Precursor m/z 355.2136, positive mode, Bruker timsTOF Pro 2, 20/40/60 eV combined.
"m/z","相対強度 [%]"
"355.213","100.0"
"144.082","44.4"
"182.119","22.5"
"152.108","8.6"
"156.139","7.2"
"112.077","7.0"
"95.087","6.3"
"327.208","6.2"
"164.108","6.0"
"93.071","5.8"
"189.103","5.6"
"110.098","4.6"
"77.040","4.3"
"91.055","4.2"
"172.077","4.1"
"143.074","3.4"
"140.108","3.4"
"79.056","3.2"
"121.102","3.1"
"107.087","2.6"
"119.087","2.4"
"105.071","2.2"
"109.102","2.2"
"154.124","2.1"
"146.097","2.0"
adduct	[M+H]+
neutral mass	354.2056
formula	C20H26N4O2
precursor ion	C20H27N4O2+
fragments	182.119 C10H16NO2+; 164.108 C10H14NO+; 156.139 C9H18NO+; 152.108 C9H14NO+; 112.077 C6H10NO+; 110.098 C7H12N+; 95.087 C7H11+; 93.071 C7H9+
diagnostic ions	77.040 = phenyl
name	2-(5-methyl-1-phenyl-1H-1,2,3-triazol-4-yl)-1-{1-methyl-8-oxa-2-azaspiro[4.5]decan-2-yl}ethan-1-one
smiles	Cc1c(CC(=O)N2CCC3(CCOCC3)C2C)nnn1-c1ccccc1
